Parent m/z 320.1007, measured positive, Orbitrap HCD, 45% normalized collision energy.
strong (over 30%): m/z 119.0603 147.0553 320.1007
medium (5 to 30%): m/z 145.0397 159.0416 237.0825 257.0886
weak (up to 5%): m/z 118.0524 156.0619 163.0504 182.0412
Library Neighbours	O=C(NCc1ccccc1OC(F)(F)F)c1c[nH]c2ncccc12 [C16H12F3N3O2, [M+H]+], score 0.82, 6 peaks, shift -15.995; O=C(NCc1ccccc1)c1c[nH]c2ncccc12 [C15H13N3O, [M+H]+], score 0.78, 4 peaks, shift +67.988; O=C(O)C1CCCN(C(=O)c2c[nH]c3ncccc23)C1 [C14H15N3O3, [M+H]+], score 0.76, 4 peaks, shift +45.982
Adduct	[M+H]+
Formula	C16H12F3N3O
Fragments	147.0553 C8H7N2O+, 145.0397 C8H5N2O+, 119.0603 C7H7N2+
Groups	amide, benzene ring, pyridine, trifluoromethyl
Smiles	c12cccnc1[nH]cc2C(=O)NCc1cccc(C(F)(F)F)c1
Name	N-{[3-(TRIFLUOROMETHYL)PHENYL]METHYL}-1H-PYRROLO[2,3-B]PYRIDINE-3-CARBOXAMIDE
